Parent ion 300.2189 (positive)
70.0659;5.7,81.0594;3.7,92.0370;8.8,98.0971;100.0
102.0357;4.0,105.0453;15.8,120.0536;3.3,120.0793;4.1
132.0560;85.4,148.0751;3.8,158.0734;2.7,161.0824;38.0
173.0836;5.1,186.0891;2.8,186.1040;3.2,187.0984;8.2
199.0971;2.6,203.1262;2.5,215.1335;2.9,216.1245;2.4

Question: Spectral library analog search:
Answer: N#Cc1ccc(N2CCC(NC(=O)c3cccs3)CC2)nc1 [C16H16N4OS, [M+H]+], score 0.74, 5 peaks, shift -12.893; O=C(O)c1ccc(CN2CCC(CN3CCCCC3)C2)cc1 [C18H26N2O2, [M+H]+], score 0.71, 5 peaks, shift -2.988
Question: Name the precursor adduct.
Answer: [M+H]+
Question: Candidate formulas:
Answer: C14H26FN5O (-1.7 ppm), C17H25N5 (+2.1 ppm), C16H30ClN3 (-4.0 ppm), C11H27F2N5O2 (-5.5 ppm), C14H29N5S (-9.2 ppm); 6 CHNOPSFCl formulas within 10 ppm
Question: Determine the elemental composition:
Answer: C17H25N5
Question: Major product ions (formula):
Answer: 187.0984 C10H11N4+; 161.0824 C8H9N4+; 132.0560 C7H6N3+; 98.0971 C6H12N+; 70.0659 C4H8N+
Question: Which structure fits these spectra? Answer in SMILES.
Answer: Cc1nc(N2CCC(CN3CCCCC3)C2)c2cc[nH]c2n1
Question: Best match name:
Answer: 1-[(1-{2-methyl-7H-pyrrolo[2,3-d]pyrimidin-4-yl}pyrrolidin-3-yl)methyl]piperidine
Question: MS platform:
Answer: Bruker timsTOF Pro 2
Question: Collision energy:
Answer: 60 eV
Question: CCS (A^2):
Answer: 268.6
